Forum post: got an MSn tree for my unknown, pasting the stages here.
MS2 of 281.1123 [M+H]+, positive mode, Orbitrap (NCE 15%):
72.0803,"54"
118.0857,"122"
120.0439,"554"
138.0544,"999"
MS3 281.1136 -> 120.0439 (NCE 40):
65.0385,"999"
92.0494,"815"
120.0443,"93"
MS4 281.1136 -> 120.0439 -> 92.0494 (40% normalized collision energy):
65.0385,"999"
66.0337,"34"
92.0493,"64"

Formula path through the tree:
C13H17N2O5+ -(C6H11NO4)-> C7H6NO+ -(CO)-> C6H6N+
- What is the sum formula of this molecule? C13H16N2O5
- Ontology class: Organic acids and derivatives > Carboxylic acids and derivatives > Amino acids, peptides, and analogues
- Predicted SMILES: CC(C)C(NC(=O)Nc1ccccc1C(=O)O)C(=O)O
